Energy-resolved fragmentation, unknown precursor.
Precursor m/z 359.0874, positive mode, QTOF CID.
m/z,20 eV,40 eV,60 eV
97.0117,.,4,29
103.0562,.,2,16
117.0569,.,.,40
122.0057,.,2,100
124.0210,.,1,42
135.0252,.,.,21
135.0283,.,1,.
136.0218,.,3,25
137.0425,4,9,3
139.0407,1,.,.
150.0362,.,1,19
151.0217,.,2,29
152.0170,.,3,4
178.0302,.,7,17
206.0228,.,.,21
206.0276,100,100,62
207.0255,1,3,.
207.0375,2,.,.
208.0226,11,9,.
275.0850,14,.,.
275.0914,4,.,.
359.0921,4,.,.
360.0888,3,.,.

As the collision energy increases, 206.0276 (C10H8NO2S+) gives way to 122.0057 (C6H4NS+) as the dominant ion.
Question: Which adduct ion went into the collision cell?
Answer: [M+H]+
Question: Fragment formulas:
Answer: 275.0850 C14H15N2O2S+; 208.0226 C13H6NS+; 206.0276 C10H8NO2S+; 151.0217 C8H7OS+; 150.0362 C8H8NS+; 136.0218 C7H6NS+; 135.0252 C8H7S+; 124.0210 C6H6NS+
Question: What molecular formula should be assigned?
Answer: C18H18N2O2S2
Question: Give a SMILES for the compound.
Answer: O=C1CCSc2ccc(C(=O)N3CCCC3c3cccs3)cc2N1
